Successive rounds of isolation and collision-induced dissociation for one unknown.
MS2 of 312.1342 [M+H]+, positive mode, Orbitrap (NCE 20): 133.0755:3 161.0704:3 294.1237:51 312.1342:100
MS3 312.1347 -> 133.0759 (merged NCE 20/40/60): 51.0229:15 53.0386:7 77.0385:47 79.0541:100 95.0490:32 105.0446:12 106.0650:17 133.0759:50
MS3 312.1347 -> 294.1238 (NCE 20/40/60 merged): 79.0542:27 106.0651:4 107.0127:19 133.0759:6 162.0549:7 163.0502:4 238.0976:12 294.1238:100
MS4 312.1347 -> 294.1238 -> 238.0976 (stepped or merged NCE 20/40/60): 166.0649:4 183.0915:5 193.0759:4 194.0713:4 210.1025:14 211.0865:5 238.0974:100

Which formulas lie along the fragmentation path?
C17H18N3O3+ -(C9H9NO3)-> C8H9N2+
C17H18N3O3+ -(H2O)-> C17H16N3O2+ -(C3H4O)-> C14H12N3O+
So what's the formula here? C17H17N3O3. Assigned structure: n1cnc(C(=O)Nc2ccc3c(c2)OCCO3)c2c1CCCC2.
